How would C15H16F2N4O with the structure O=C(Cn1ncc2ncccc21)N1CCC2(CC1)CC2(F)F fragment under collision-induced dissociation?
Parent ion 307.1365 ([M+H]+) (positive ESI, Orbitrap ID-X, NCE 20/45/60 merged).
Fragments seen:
strong (>30%): 257.140 307.137
medium (5-30%): 96.081 107.060 110.096 132.056 134.071 160.051
weak (<5%): 79.054 133.063 189.077
